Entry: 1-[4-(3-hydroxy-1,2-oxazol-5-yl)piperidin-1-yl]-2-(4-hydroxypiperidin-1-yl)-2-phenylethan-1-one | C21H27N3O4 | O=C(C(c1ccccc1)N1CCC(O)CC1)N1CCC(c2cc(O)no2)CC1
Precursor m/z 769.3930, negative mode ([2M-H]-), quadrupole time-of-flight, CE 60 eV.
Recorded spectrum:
DOMINANT (over 30%): 167.0825, 301.1915, 384.1934
INTERMEDIATE (5 to 30%): 139.0866, 356.1993
MINOR (up to 5%): 138.0544
Ion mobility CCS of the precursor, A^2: 278.7
